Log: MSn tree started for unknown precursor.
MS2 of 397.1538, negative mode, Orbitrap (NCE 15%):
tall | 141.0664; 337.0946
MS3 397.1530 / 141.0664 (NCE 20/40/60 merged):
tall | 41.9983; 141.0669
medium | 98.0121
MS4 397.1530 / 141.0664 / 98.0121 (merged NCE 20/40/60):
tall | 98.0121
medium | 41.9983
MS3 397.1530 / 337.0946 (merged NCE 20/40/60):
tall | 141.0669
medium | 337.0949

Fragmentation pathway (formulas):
C19H26ClN2O5-, minus C13H17ClO3 gives C6H9N2O2-, minus C3H7 gives C3H2N2O2-
C19H26ClN2O5-, minus C3H8O gives C16H18ClN2O4-
Precursor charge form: [M-H]-
Neutral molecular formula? C19H27ClN2O5
What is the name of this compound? (S,S)-Valifenalate
2D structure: O(C(=O)NC(C(=O)NC(CC(=O)OC)c1ccc(Cl)cc1)C(C)C)C(C)C
